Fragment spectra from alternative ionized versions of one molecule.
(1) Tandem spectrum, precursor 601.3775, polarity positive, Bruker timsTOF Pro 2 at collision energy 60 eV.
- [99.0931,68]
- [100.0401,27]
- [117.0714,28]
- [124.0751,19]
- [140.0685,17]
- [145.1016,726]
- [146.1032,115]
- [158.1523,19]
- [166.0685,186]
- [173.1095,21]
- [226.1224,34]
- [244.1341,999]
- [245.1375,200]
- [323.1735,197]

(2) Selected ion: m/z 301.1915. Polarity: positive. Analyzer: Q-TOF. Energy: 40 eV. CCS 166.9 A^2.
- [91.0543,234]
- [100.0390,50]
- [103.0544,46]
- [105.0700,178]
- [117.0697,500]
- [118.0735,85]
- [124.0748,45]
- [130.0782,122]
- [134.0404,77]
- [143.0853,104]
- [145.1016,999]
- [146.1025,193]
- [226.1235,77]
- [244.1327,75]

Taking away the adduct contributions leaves 300.1851 from 601.3775 as [2M+H]+; 300.1842 from 301.1915 as [M+H]+.
Formula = C18H24N2O2
Fragments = from the [M+H]+ precursor, 145.1016 C11H13+, 130.0782 C10H10+, 117.0697 C9H9+, 105.0700 C8H9+, 91.0543 C7H7+
Smiles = c1cccc(C2(C)CCCN2C(=O)C2CC(=O)NC2(C)C)c1
Name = 5,5-dimethyl-4-(2-methyl-2-phenylpyrrolidine-1-carbonyl)pyrrolidin-2-one
